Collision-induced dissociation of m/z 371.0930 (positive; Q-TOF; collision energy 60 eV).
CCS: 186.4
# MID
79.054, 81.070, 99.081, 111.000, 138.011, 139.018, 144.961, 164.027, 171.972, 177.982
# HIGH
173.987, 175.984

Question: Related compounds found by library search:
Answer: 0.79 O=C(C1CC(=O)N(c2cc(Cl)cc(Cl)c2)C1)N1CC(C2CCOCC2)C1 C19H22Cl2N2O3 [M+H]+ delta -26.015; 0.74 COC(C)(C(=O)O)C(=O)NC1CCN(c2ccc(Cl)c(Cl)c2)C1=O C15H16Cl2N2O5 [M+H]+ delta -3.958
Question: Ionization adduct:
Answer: [M+H]+
Question: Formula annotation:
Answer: C17H20Cl2N2O3
Question: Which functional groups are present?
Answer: amide, lactam, benzene ring, aryl chloride
Question: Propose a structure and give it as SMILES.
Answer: c1(N2CC(C(=O)NC(C)C3CCCO3)CC2=O)cc(Cl)cc(Cl)c1
